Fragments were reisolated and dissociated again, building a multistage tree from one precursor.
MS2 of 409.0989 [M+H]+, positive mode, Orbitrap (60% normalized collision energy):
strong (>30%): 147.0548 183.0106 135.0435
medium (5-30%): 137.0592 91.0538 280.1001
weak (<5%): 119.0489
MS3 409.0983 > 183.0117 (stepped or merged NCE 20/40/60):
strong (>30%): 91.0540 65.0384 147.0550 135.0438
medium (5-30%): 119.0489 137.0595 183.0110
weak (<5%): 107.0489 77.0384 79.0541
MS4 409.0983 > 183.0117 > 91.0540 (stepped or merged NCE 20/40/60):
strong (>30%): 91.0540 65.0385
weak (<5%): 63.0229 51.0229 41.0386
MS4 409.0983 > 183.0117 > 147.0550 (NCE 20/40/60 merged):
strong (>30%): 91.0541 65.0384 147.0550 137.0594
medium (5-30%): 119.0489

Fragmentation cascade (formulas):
C19H22ClN2O4S+ -(C11H15ClN2O)-> C8H7O3S+ -(CO3S)-> C7H7+
FORMULA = C19H21ClN2O4S
SMILES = O=S(=O)(c1ccc2c(c1)CCO2)N1CCC(COc2ccncc2Cl)CC1
